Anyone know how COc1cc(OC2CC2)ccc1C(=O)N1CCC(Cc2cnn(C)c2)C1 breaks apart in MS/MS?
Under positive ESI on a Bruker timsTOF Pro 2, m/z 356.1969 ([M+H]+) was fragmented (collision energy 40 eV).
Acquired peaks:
95.0610 Th / 6 = C5H7N2+,
103.0550 Th / 12 = C8H7+,
105.0705 Th / 4 = C8H9+,
121.0677 Th / 4 = C8H9O+,
131.0501 Th / 6 = C9H7O+,
135.0816 Th / 13 = C9H11O+,
149.0605 Th / 17 = C9H9O2+,
149.1083 Th / 4 = C9H13N2+,
151.0399 Th / 32 = C8H7O3+,
163.0763 Th / 12 = C10H11O2+,
191.0708 Th / 100 = C11H11O3+,
192.1143 Th / 10 = C10H14N3O+
